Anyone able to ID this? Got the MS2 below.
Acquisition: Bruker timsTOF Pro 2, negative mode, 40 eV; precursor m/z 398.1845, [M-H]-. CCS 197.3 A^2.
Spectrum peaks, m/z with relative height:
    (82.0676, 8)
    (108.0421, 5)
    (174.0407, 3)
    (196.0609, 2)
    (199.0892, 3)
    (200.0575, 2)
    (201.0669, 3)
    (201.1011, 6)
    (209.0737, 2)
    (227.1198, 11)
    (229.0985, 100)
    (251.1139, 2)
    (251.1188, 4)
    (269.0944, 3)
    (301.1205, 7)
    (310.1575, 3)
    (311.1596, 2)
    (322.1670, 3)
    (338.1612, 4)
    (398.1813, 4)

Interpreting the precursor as [M-H]- gives M = 398.1845 + 1.0073, i.e. 399.1918 Da.
Exam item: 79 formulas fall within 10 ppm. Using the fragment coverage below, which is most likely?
C17H26FN5O5 -0.1 ppm, 97%
C18H30N3O5P -1.3 ppm, 98%
C18H30FN5S2 -2.2 ppm, 98%
C20H25N5O4 +2.8 ppm, 100%
best_formula=C20H25N5O4 ppm_error=+2.8 rdbe=11
Annotated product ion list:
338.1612 C18H20N5O2-, loss of C2H4O2
301.1205 C16H17N2O4-, loss of C4H7N3
229.0985 C13H13N2O2-, loss of C7H11N3O2
227.1198 C14H15N2O-, loss of C6H9N3O3
201.0669 C11H9N2O2-, loss of C9H15N3O2
199.0892 C12H11N2O-, loss of C8H13N3O3
82.0676 C5H8N-, loss of C15H16N4O4
Bond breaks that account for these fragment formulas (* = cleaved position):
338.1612 *C1CCCCN1C(=O)c1cccc(NC(=O)CCc2cn(C)nn2)c1
301.1205 *CC(=O)Nc1cccc(C(=O)N2CCCCC2C(=O)OC)c1
199.0892 *Nc1cccc(C(=O)N2CCCCC2*)c1
82.0676 *C1CCCCN1*
In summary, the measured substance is COC(=O)C1CCCCN1C(=O)c1cccc(NC(=O)CCc2cn(C)nn2)c1, of composition C20H25N5O4.
